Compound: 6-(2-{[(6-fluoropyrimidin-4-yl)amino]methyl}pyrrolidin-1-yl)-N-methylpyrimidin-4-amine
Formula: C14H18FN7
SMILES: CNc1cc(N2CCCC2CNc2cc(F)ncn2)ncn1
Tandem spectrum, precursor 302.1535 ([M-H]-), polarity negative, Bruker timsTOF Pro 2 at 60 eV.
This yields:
+++, >30%: m/z 112.032 [C4H3FN3-]
++, 5-30%: m/z 65.014 / 123.068 [C5H7N4-]
+, <5%: m/z 90.009 [C4N3-] / 108.044 [C4H4N4-] / 110.015 [C4HFN3-] / 135.068 [C6H7N4-]
CCS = 170.3
